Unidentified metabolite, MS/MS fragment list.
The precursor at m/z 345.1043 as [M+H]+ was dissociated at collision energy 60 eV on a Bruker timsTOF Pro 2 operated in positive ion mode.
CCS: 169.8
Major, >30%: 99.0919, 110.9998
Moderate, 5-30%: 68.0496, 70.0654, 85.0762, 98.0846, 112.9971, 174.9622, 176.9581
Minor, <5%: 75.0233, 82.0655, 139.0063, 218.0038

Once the [M+H]+ adduct is accounted for, M = 345.1043 - 1.0073 = 344.0970 Da.
With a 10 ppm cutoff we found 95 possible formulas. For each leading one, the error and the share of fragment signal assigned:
C11H22FN2O5PS -0.2 ppm, 99%
C10H18F2N4O5S +1.2 ppm, 99%
C13H20N4O3S2 -1.9 ppm, 98%
C12H15F2N6O2P +2.3 ppm, 98%
C15H21ClN2O3S +2.6 ppm, 98%
Fragments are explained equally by C15H21ClN2O3S and C10H18F2N4O5S; identified formula C15H21ClN2O3S (+2.6 ppm, RDBE 6).
Assign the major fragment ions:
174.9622 C6H4ClO2S+, loss of C9H18N2O
110.9998 C6H4Cl+, loss of C9H18N2O3S
99.0919 C5H11N2+, loss of C10H11ClO3S
70.0654 C4H8N+, loss of C11H14ClNO3S
68.0496 C4H6N+, loss of C11H16ClNO3S
Output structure CC(C)C(=O)N1CCCN(S(=O)(=O)c2ccccc2Cl)CC1, formula C15H21ClN2O3S.
